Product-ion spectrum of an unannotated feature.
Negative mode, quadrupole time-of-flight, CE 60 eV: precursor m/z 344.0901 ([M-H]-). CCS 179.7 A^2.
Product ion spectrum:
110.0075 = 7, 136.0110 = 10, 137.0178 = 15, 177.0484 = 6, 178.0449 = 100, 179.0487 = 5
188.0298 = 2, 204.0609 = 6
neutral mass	345.0970
precursor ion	C17H18N3OS2-
fragments	204.0609 C10H10N3S-, 178.0449 C8H8N3S-, 177.0484 C9H9N2S-
formula	C17H19N3OS2
rdbe	10
groups	aniline nitrogen, benzene ring, thiophene, pyrimidine
name	2,5-dimethyl-N-(2-phenylmethanesulfinylethyl)thieno[2,3-d]pyrimidin-4-amine
smiles	Cc1nc(NCCS(=O)Cc2ccccc2)c2c(C)csc2n1
